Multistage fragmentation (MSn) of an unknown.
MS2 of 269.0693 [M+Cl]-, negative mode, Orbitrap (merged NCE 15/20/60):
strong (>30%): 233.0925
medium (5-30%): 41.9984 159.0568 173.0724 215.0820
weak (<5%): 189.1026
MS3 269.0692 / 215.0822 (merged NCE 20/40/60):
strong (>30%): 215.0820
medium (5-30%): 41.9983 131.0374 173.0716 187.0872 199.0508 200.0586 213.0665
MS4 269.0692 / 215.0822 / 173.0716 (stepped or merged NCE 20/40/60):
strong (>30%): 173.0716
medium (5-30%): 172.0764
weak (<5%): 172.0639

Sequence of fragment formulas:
C12H14ClN2O3-, minus ClH3O gives C12H11N2O2-, minus C2H2O gives C10H9N2O-
Formula	C12H14N2O3
Smiles	Cc1nc2onc(C)c2c(C)c1CCC(=O)O
